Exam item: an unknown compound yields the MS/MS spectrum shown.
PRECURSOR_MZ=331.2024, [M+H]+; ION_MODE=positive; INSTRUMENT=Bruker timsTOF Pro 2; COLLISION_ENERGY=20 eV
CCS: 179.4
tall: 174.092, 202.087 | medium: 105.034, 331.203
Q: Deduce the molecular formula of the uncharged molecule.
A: C19H26N2O3
Q: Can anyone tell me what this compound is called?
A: 1-benzoyl-N-[1-(oxolan-2-yl)propyl]pyrrolidine-2-carboxamide
Q: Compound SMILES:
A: C(C)C(NC(=O)C1CCCN1C(=O)c1ccccc1)C1CCCO1
